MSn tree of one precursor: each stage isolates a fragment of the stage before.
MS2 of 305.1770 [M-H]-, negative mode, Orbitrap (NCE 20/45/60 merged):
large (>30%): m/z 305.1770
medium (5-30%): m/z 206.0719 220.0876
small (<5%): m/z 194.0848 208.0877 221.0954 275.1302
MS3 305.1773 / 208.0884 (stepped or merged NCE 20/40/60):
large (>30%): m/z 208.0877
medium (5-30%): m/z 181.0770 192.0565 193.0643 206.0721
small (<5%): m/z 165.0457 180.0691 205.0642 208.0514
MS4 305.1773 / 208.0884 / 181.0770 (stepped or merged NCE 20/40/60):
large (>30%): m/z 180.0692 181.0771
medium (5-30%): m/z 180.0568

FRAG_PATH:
C19H21N4-, minus C6H11N gives C13H10N3-, minus CHN gives C12H9N2-
FORMULA	C19H22N4
SMILES	C(CC)c1cc(NC(C)CC)n2c(nc3ccccc32)c1C#N
